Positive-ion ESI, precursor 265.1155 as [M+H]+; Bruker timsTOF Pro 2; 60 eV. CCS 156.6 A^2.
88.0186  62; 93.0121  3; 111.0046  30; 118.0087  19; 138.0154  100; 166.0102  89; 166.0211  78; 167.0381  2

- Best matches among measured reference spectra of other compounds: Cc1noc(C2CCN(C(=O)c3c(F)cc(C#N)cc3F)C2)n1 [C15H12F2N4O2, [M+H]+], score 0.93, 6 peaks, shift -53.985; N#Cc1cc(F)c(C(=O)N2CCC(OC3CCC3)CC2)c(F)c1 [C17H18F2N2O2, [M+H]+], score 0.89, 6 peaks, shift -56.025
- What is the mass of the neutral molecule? 264.1074
- Composition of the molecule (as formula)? C14H14F2N2O
- Major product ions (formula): 166.0102 C8H2F2NO+; 138.0154 C7H2F2N+; 118.0087 C7HFN+; 111.0046 C6HF2+
- Assigned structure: CC1(C)CCCN1C(=O)c1c(F)cc(C#N)cc1F
